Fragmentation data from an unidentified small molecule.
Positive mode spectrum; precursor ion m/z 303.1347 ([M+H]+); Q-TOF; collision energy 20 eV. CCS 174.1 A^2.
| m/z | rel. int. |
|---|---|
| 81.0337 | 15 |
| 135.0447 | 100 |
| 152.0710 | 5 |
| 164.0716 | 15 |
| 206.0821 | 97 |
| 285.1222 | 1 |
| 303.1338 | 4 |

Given [M+H]+, one obtains M = 303.1347 - 1.0073 = 302.1274 Da.
40 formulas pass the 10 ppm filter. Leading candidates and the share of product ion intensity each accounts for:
C9H18N8O2S +0.3 ppm, 100%
C16H18N2O4 +2.5 ppm, 100%
C11H19ClN6O2 +5.4 ppm, 100%
Coverage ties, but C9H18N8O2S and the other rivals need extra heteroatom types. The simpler C16H18N2O4 is right (+2.5 ppm; RDBE 9).
Explained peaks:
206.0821 C11H12NO3+, loss of C5H7NO
164.0716 C9H10NO2+, loss of C7H9NO2
152.0710 C8H10NO2+, loss of C8H9NO2
135.0447 C8H7O2+, loss of C8H12N2O2; methylenedioxybenzyl or methoxybenzoyl
81.0337 C5H5O+, loss of C11H14N2O3
Fragment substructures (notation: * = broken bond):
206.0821 *C(=O)CCNC(=O)c1ccccc1OC
164.0716 *CNC(=O)c1ccccc1OC
152.0710 *CCC(=O)NCc1ccco1
135.0447 *C(=O)c1ccccc1OC
Assigned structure COc1ccccc1C(=O)NCCC(=O)NCc1ccco1; molecular formula C16H18N2O4.
